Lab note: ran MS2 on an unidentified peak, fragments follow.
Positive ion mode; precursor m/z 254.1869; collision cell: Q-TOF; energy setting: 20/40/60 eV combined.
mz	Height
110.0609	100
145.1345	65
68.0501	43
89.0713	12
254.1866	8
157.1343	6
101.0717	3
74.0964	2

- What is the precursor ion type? [M+H]+
- Calculated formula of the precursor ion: C13H24N3O2+
- Name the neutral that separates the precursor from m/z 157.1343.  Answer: C5H7NO
- Formula: C13H23N3O2
- Structural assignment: Cc1noc(C)c1CN(C)CC(=O)NC(C)(C)C
- Compound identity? N-tert-butyl-2-{[(3,5-dimethyl-1,2-oxazol-4-yl)methyl](methyl)amino}acetamide
